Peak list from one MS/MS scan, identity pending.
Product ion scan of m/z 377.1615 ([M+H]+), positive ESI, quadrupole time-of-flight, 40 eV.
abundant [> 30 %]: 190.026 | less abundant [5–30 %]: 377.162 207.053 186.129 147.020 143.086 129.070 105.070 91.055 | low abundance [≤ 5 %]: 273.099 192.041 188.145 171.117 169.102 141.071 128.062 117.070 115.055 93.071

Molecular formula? C21H20N4O3. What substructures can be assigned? amide; benzene ring; pyridine; piperidine; pyrrolidine; pyrimidine. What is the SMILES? O=C(c1cnc2[nH]c(=O)[nH]c(=O)c2c1)N1C2CCC1CC(c1ccccc1)C2. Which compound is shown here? 6-[(1R,3R,5S)-3-phenyl-8-azabicyclo[3.2.1]octane-8-carbonyl]-1H,2H,3H,4H-pyrido[2,3-d]pyrimidine-2,4-dione.
